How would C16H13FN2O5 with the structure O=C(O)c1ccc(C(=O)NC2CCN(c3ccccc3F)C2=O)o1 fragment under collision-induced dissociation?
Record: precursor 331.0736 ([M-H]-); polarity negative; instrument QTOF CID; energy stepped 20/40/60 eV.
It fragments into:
93.0337; 4
94.0284; 5 C5H4NO-
110.0242; 2 C5H4NO2-
110.0412; 2 C6H5FN-
120.0451; 13 C7H6NO-
121.0170; 2 C6H3NO2-
136.0400; 15 C7H6NO2-
150.0582; 3
163.0685; 15 C9H8FN2-
171.0569; 2 C10H7N2O-
199.0511; 6 C11H7N2O2-
219.0562; 58 C14H7N2O-
259.0868; 3 C14H12FN2O2-
287.0840; 100 C15H12FN2O3-
Ion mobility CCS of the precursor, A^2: 184.6
